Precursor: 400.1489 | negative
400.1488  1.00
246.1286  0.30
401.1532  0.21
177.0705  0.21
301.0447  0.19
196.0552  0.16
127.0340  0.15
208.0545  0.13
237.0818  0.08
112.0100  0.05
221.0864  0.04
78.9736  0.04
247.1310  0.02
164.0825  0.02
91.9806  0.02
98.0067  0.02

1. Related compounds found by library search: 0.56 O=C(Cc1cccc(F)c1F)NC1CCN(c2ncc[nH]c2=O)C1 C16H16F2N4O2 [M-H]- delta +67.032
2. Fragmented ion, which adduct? [M-H]-
3. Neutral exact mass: 401.1555
4. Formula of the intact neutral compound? C16H27N5O3S2
5. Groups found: amide; sulfonamide; piperazine
6. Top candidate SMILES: CNc1snc(C)c1C(=O)N1CCN(S(=O)(=O)N2CCCCCC2)CC1
7. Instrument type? Bruker timsTOF Pro 2
8. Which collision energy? stepped 20/40/60 eV
9. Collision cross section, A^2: 194.7
